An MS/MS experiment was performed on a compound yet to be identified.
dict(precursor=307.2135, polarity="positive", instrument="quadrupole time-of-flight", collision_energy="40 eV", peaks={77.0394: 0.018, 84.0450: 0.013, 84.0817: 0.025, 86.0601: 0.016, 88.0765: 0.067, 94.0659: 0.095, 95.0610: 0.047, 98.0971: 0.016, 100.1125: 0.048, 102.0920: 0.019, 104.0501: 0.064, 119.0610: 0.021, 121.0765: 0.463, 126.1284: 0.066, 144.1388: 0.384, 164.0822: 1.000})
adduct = [M+H]+
formula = C16H26N4O2
rdbe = 6
groups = urea, imidazole
smiles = CC(C)C1CN(C(=O)NC2CCc3[nH]cnc3C2)CCCO1
